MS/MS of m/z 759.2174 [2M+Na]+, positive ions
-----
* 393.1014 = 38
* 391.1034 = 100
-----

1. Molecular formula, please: C17H21ClN2O5
2. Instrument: Bruker timsTOF Pro 2
3. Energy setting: 40 eV
4. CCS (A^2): 266.0
